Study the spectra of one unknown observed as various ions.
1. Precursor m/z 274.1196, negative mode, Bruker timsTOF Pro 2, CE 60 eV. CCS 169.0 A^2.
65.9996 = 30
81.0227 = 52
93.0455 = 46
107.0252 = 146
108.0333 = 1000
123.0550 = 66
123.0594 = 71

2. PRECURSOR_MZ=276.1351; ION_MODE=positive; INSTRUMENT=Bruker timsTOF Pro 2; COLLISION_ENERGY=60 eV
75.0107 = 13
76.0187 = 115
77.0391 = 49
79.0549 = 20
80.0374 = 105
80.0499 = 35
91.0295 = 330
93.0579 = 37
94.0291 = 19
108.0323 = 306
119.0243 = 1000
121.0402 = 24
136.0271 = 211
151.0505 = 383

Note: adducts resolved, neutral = 275.1269 from 274.1196 as [M-H]-; 275.1278 from 276.1351 as [M+H]+.
Best-fit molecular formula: C14H17N3O3
Formula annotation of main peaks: from the [M-H]- precursor, 123.0550 C6H7N2O-, 108.0333 C5H4N2O-, 107.0252 C5H3N2O-, 93.0455 C5H5N2-, 81.0227 C4H3NO-
Enter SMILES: C#CC1(O)CCN(C(=O)Nc2ccnc(OC)c2)CC1
